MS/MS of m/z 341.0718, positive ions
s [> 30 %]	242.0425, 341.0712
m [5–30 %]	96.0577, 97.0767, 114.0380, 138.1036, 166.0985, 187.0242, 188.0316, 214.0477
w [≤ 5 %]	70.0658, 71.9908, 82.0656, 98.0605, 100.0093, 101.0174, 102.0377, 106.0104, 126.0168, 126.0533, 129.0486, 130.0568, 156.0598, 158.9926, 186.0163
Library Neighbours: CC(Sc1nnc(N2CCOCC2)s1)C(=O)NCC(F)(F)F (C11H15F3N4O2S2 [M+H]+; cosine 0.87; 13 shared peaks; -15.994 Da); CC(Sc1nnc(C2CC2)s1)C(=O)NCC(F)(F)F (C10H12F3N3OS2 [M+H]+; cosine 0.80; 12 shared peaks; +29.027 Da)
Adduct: [M+H]+
Formula: C11H15F3N4OS2
Precursor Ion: C11H16F3N4OS2+
Smiles: n1nc(SC(C)C(=O)NCC(F)(F)F)sc1N1CCCC1
Instrument: Bruker timsTOF Pro 2
Collision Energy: 20/40/60 eV combined
Ccs: 172.5
